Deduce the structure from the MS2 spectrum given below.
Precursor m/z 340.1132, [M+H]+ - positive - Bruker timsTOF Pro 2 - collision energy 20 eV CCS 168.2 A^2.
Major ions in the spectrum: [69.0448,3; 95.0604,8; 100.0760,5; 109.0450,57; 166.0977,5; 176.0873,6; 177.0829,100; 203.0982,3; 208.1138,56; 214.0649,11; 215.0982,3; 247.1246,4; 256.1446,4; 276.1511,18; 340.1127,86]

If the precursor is [M+H]+, then M = 340.1132 - 1.0073 = 339.1059 Da.
75 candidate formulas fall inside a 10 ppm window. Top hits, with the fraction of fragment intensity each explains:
C15H18FN3O3S +1.9 ppm, 100%
C13H23FNO4PS -3.0 ppm, 96%
C9H19FN7O2PS +4.9 ppm, 100%
C18H17N3O2S +5.2 ppm, 100%
C13H15F2N7S -5.4 ppm, 94%
Candidates C15H18FN3O3S and C18H17N3O2S explain the spectrum equally; C15H18FN3O3S is correct (+1.9 ppm, RDBE 8).
Diagnostic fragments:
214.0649 C8H12N3O2S+, loss of C7H7FO
166.0977 C8H12N3O+, loss of C7H7FO2S
109.0450 C7H6F+, loss of C8H13N3O3S; fluorobenzyl
100.0760 C5H10NO+, loss of C10H9FN2O2S
95.0604 C5H7N2+, loss of C10H12FNO3S
Substructures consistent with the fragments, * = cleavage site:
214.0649 *CS(=O)(=O)N1CC(*)CC1c1ncc[nH]1
166.0977 *N1CC(OC)CC1c1ncc[nH]1
109.0450 *Cc1ccc(F)cc1
100.0760 *C1CC(OC)CN1*
Note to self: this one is COC1CC(c2ncc[nH]2)N(S(=O)(=O)Cc2ccc(F)cc2)C1, C15H18FN3O3S.
